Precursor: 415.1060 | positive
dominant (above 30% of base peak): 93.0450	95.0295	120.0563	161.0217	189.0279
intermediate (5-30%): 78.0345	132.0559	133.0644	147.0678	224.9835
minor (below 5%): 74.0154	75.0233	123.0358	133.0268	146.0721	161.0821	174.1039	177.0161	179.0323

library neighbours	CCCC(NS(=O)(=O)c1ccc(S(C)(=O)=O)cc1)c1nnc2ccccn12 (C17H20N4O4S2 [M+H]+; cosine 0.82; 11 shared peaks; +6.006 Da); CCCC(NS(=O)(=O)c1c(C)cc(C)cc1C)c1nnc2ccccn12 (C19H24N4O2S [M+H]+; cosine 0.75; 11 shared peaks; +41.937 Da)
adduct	[M+H]+
neutral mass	414.0973
formula	C17H17F3N4O3S
groups	sulfonamide, benzene ring, pyridine, trifluoromethyl
smiles	CCCC(NS(=O)(=O)c1ccc(OC(F)(F)F)cc1)c1nnc2ccccn12
instrument	Bruker timsTOF Pro 2
collision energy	60 eV
ccs	192.2
